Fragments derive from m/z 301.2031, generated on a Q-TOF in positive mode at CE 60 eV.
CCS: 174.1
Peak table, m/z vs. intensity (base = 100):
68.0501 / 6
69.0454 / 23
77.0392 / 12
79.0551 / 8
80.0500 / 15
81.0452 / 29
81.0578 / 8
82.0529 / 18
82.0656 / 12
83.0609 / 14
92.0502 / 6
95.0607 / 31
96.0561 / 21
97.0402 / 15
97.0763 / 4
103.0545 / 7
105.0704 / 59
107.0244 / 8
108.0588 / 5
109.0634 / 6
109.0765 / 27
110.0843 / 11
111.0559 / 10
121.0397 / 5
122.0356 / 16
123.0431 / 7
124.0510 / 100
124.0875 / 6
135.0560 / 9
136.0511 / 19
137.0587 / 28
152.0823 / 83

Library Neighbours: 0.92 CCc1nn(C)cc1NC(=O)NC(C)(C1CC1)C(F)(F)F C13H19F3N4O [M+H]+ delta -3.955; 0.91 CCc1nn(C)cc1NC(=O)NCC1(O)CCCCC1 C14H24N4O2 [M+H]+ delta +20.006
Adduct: [M+H]+
Candidate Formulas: C17H24N4O (+2.7 ppm), C15H29N2O2P (-2.8 ppm), C16H29ClN2O (-3.4 ppm), C17H32S2 (+4.3 ppm), C14H28N4OS (-8.5 ppm); 11 CHNOPSFCl formulas within 10 ppm
Formula: C17H24N4O
Fragments: 152.0823 C7H10N3O+; 124.0510 C5H6N3O+; 95.0607 C5H7N2+
Rdbe: 8
Smiles: c1(C(C)(C)NC(=O)Nc2cn(C)nc2CC)ccccc1C
